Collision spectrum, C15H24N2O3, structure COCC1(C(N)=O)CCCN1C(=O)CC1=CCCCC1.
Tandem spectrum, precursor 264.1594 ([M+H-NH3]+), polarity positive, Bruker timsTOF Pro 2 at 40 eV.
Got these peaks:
80.0515 / 3
81.0355 / 6
82.0662 / 33
85.0647 / 2
86.0603 / 2
95.0857 / 32
114.0920 / 100
123.0814 / 14
